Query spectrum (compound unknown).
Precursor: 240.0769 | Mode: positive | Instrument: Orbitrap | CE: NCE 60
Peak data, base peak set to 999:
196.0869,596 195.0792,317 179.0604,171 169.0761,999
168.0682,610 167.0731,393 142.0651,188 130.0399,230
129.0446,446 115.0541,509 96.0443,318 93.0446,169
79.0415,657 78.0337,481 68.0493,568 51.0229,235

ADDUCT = [M+H]+
NEUTRAL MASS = 239.0695
PRECURSOR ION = C13H10N3O2+
FRAGMENTS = 196.0869 C12H10N3+, 79.0415 C5H5N+, 78.0337 C5H4N+
NEUTRAL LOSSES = CO2 (carbon dioxide) to 196.0869
FORMULA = C13H9N3O2
RDBE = 11
GROUPS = carboxylic acid, benzene ring, pyridine, pyrazole
SMILES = c1ccc2c(c1)cnn2-c1cccnc1C(=O)O
